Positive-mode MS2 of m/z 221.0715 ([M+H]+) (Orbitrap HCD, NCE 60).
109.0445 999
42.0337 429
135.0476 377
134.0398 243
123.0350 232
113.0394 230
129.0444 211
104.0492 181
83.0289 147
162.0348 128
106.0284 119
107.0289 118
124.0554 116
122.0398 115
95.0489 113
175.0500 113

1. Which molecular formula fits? C11H9FN2O2
2. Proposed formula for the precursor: C11H10FN2O2+
3. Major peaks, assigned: 109.0445 C7H6F+
4. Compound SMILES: Cc1nn(-c2ccc(F)cc2)cc1C(=O)O
